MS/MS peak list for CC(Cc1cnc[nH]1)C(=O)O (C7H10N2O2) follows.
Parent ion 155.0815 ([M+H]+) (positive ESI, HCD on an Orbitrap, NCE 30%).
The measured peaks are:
Tall (above 30% of base peak): m/z 109.0760
Medium (5-30%): m/z 137.0711 81.0446 155.0816 127.0501
Short (below 5%): m/z 95.0602 109.0396 113.0344 82.0649
